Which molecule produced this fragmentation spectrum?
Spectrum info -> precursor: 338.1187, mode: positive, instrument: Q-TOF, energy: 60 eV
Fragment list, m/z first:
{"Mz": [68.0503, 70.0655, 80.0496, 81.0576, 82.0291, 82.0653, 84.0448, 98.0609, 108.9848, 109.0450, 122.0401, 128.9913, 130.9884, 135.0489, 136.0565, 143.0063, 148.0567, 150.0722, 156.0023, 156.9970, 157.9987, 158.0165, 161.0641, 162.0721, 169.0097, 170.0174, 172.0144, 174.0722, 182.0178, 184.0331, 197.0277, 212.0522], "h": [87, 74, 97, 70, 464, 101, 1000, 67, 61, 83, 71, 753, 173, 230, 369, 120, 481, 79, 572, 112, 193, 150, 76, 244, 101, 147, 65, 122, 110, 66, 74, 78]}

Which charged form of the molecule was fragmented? [M+H]+. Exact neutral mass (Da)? 337.1106. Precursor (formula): C15H18ClFN5O+. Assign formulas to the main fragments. 156.0023 C7H4ClFN+; 148.0567 C9H7FN+; 128.9913 C6H3ClF+; 84.0448 C4H6NO+; 82.0291 C4H4NO+. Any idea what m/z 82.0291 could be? C4H4NO+. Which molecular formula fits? C15H17ClFN5O. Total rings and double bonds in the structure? 9. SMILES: CC1CN(c2ccc(Cl)c(F)c2)CCN1C(=O)c1cn(C)nn1.
